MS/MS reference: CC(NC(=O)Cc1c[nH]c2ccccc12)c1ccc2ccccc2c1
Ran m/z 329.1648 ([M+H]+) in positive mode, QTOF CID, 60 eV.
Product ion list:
77.039:17[C6H5+] 103.054:6 115.055:40[C9H7+] 127.055:51[C10H7+] 128.062:35[C10H8+] 129.070:40[C10H9+] 130.066:68[C9H8N+] 152.062:13[C12H8+] 153.070:82[C12H9+] 154.078:53[C12H10+] 155.086:100[C12H11+]
